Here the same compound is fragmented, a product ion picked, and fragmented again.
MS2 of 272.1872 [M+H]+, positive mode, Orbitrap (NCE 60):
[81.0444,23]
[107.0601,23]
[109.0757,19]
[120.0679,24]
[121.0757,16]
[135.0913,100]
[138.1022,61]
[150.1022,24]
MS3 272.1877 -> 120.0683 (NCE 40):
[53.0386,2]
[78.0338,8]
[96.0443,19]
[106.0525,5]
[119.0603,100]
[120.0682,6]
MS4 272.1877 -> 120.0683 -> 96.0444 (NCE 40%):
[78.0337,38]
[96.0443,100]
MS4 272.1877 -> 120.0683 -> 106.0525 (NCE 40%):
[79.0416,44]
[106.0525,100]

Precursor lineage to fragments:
C15H22N5+ -(C8H14N3)-> C7H8N2+ -(CH2)-> C6H6N2+
1. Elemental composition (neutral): C15H21N5
2. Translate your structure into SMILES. CCc1cc(N2CCC(c3ncc[nH]3)CC2)nc(C)n1
3. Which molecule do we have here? 4-ethyl-6-[4-(1H-imidazol-2-yl)piperidin-1-yl]-2-methylpyrimidine
